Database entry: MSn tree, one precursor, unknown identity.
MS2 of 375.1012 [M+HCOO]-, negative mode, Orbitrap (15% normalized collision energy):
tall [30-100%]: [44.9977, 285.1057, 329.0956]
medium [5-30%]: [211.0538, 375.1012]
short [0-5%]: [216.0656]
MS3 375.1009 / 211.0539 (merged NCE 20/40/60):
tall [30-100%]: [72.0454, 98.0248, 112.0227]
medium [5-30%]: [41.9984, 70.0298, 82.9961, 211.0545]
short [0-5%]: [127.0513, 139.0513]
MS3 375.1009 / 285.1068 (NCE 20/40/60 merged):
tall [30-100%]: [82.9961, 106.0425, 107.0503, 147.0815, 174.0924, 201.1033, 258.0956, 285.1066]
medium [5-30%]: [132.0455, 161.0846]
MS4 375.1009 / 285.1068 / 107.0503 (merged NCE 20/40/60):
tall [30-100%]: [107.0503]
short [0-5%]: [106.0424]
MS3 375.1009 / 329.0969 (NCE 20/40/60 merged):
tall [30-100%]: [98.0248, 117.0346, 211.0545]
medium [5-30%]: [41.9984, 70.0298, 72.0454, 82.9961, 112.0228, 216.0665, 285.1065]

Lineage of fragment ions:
C18H19N2O5S-, minus C9H8O3 gives C9H11N2O2S-
C18H19N2O5S-, minus C2H2O4 gives C16H17N2OS-
C18H19N2O5S-, minus CH2O2 gives C17H17N2O3S-
1. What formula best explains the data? C17H18N2O3S
2. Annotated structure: CC(O)(CNC(=O)NCc1cccs1)c1cc2ccccc2o1
